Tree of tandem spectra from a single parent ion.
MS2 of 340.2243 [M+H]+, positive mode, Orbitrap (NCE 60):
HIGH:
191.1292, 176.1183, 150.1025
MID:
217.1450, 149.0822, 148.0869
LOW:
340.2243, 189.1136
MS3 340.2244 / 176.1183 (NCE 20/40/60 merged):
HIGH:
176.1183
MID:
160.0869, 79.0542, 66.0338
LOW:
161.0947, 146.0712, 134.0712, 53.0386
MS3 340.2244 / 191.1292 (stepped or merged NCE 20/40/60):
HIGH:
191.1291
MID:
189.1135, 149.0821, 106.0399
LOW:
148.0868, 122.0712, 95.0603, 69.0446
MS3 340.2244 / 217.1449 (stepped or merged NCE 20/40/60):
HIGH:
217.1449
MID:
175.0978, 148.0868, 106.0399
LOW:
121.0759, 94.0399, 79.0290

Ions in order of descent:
C18H26N7+, minus C8H12N4 gives C10H14N3+
C18H26N7+, minus C8H11N3 gives C10H15N4+
C18H26N7+, minus C6H9N3 gives C12H17N4+
{"formula": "C18H25N7", "smiles": "C1CN(c2ncnc(C)c2C)CCN1c1ccnc(N2CCCC2)n1"}
